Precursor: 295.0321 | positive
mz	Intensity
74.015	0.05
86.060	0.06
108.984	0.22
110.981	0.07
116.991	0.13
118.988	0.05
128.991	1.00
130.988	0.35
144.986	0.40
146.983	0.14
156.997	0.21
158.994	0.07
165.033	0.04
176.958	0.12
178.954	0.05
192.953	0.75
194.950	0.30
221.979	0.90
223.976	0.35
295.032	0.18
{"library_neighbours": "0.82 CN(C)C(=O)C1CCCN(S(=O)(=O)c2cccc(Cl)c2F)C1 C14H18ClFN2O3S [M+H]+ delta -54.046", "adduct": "[M+H]+", "neutral_mass": "294.0241", "formula": "C10H12ClFN2O3S", "fragments": "221.979 C7H6ClFNO2S+; 192.953 C6H3ClFO2S+; 128.991 C6H3ClF+", "rdbe": "5", "smiles": "CNC(=O)CCNS(=O)(=O)c1ccc(F)cc1Cl", "instrument": "Bruker timsTOF Pro 2", "collision_energy": "20/40/60 eV combined", "ccs": "157.9"}
